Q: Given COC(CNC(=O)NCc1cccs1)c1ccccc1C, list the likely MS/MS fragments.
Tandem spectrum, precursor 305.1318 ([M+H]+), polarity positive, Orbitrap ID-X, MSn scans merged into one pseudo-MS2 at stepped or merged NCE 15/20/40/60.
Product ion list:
msms = [
    (273.106, 42, "C15H17N2OS+"),
    (189.102, 10, "C11H13N2O+"),
    (134.096, 100, "C9H12N+"),
    (119.073, 24, "C8H9N+"),
    (118.065, 19, "C8H8N+"),
    (117.070, 33, "C9H9+"),
    (115.054, 27, "C9H7+"),
    (105.070, 22, "C8H9+"),
    (97.011, 39, "C5H5S+"),
    (91.054, 34, "C7H7+"),
    (89.038, 6, "C7H5+"),
    (65.039, 6)
]
